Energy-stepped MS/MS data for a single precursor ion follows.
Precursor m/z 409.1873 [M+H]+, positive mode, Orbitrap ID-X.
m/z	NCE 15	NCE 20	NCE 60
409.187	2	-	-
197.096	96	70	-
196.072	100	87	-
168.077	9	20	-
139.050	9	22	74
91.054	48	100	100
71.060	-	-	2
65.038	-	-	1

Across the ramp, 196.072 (C8H10N3O3+) is the base peak at the low end and 91.054 (C7H7+) at the high end.
{"fragments": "197.096 C14H13O+; 196.072 C8H10N3O3+; 168.077 C7H10N3O2+; 139.050 C6H7N2O2+; 91.054 C7H7+", "formula": "C22H24N4O4", "smiles": "COc1nn(C)cc1C(=O)NCC(=O)NCc1ccc(OCc2ccccc2)cc1"}
